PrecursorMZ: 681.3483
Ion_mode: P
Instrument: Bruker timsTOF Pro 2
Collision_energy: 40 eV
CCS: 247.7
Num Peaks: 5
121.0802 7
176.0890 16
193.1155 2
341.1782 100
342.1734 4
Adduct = [2M+H]+
Neutral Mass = 340.1699
Formula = C19H21FN4O
